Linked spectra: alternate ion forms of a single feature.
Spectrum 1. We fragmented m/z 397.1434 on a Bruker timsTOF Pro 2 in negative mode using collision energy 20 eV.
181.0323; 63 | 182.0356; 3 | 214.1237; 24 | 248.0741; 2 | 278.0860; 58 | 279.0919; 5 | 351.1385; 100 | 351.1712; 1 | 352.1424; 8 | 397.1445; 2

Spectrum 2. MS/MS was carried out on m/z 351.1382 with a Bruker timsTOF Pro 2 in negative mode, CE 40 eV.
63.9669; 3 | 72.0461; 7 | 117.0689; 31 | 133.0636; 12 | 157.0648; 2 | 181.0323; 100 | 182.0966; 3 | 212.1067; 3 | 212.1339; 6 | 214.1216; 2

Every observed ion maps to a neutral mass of 352.1452 from 397.1434 as [M+HCOO]-; 352.1455 from 351.1382 as [M-H]-.
FORMULA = C17H24N2O4S
FRAGMENTS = from the [M+HCOO]- precursor, 351.1385 C17H23N2O4S-, 278.0860 C14H16NO3S-, 181.0323 C9H9O2S-
SMILES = CNC(=O)CC1(O)CCCN(S(=O)(=O)c2ccc(C3CC3)cc2)C1
NAME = 2-[1-(4-cyclopropylbenzenesulfonyl)-3-hydroxypiperidin-3-yl]-N-methylacetamide
